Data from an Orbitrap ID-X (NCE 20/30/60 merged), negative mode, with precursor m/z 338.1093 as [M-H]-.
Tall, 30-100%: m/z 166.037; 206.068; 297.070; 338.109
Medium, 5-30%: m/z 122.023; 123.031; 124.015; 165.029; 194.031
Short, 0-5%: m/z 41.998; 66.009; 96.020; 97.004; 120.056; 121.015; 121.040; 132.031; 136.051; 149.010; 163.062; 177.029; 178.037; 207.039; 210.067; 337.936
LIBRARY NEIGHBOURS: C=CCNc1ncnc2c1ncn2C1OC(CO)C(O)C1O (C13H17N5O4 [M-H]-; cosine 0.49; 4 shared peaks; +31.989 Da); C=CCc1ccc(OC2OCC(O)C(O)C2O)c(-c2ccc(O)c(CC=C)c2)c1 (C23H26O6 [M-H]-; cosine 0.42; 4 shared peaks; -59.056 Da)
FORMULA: C13H17N5O6
FRAGMENTS: 297.070 C10H11N5O6-, 206.068 C8H8N5O2-, 166.037 C5H4N5O2-
RDBE: 8
SMILES: C=CCn1c(=O)n(C2OC(CO)C(O)C2O)c2[nH]c(N)nc(=O)c21
